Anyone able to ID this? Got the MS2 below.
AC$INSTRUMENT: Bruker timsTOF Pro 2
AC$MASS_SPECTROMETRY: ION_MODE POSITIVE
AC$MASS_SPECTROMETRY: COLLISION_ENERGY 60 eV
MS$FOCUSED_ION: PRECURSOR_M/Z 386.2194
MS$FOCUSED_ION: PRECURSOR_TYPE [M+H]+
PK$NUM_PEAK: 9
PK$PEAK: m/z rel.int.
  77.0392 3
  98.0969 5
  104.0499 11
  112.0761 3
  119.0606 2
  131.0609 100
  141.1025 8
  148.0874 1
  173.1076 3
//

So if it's [M+H]+, the molecule itself is 386.2194 - 1.0073 = 385.2121 Da.
Formula: C20H27N5O3, +1.9 ppm, RDBE 10 (one of 52 candidates at 10 ppm).
Fragment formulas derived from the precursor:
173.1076 C11H13N2+, loss of C9H15N3O3
141.1025 C7H13N2O+, loss of C13H15N3O2
131.0609 C8H7N2+, loss of C12H21N3O3
98.0969 C6H12N+, loss of C14H16N4O3
77.0392 C6H5+, loss of C14H23N5O3; phenyl
Proposed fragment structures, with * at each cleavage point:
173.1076 *Cc1nc2ccccc2n1C(C)C
131.0609 *Cc1nc2ccccc2n1*
The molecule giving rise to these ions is CCC1(CC)NC(=O)N(CC(=O)NCc2nc3ccccc3n2C(C)C)C1=O (C20H27N5O3).
